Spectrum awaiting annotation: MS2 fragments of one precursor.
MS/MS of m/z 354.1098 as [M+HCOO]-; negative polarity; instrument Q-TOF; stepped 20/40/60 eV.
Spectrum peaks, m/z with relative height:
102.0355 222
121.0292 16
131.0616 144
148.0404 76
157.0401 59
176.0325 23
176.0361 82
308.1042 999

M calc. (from [M+HCOO]-): 354.1098 - 44.9982 = 309.1116 Da
Mass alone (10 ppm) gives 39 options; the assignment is C17H15N3O3, error +0.8 ppm, RDBE 12.
Sub-formulas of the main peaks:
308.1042 C17H14N3O3-, loss of formic acid from the adduct (CH2O2)
176.0361 C9H6NO3-, loss of C9H10N2O2
148.0404 C8H6NO2-, loss of C10H10N2O3
131.0616 C8H7N2-, loss of C10H9NO5
102.0355 C7H4N-, loss of C11H12N2O5
Likely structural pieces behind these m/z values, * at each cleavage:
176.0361 *C(=O)NCc1ccc2c(c1)OCO2
148.0404 *NCc1ccc2c(c1)OCO2
131.0616 *NCc1cccc(C#N)c1
102.0355 *c1cccc(C#N)c1
Output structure N#Cc1cccc(CNC(=O)NCc2ccc3c(c2)OCO3)c1, formula C17H15N3O3.
